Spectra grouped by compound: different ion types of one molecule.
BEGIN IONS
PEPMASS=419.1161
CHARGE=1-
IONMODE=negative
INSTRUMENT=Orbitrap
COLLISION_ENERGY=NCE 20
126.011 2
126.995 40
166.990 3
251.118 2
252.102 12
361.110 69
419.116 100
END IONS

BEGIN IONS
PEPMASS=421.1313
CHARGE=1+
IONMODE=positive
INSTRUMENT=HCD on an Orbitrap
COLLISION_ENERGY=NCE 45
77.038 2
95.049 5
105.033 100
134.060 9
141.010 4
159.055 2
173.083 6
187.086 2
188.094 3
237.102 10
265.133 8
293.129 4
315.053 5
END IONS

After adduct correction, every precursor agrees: 420.1234 from 419.1161 as [M-H]-, 420.1240 from 421.1313 as [M+H]+.
{"formula": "C24H21ClN2O3", "fragments": "from the [M+H]+ precursor, 315.053 C16H12ClN2O3+; 265.133 C17H17N2O+; 237.102 C15H13N2O+; 134.060 C8H8NO+; 105.033 C7H5O+", "smiles": "O=C(COc1ccc(Cl)cc1)Nc1ccc2c(c1)N(C(=O)c1ccccc1)CCC2"}
